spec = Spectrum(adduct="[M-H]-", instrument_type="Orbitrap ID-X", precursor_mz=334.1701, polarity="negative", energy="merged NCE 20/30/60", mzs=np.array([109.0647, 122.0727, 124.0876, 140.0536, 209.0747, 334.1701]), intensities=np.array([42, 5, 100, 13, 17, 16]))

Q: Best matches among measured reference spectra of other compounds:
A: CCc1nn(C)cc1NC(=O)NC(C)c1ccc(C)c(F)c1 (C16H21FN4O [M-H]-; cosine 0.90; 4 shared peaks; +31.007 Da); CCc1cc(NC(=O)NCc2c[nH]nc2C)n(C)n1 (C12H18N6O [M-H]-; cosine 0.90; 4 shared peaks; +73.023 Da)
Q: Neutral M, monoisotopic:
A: 335.1780
Q: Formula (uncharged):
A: C16H25N5OS
Q: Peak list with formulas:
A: 209.0747 C10H13N2OS-; 140.0536 C7H10NS-; 124.0876 C6H10N3-; 122.0727 C6H8N3-; 109.0647 C5H7N3-
Q: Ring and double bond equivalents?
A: 7
Q: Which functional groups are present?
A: urea, pyrazole, thiazole
Q: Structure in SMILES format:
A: CCc1cc(NC(=O)NC(C)c2nc(C(C)(C)C)cs2)n(C)n1
